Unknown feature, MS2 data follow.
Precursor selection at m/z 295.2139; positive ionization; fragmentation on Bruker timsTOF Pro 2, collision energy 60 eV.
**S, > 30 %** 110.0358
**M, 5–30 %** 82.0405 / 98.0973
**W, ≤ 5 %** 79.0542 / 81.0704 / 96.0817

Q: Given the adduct [M+H]+, what is the neutral mass? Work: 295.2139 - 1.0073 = 294.2066 Da.
10 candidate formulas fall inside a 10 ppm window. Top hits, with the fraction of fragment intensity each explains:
C12H27FN4O3 -0.3 ppm, 83%
C13H31N2O3P -2.1 ppm, 93%
C14H31ClN2O2 -2.7 ppm, 78%
C15H26N4O2 +3.6 ppm, 100%
C10H27ClN8 +6.5 ppm, 83%
C15H26N4O2 is favoured by the fragmentation data (+3.6 ppm; RDBE 5).
Top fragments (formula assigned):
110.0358 C4H4N3O+, loss of C11H23NO
98.0973 C6H12N+, loss of C9H15N3O2
96.0817 C6H10N+, loss of C9H17N3O2
82.0405 C3H4N3+, loss of C12H23NO2
Note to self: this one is COCC1CCCN(C(=O)Nc2cnn(CC(C)C)c2)C1, C15H26N4O2.
Configuration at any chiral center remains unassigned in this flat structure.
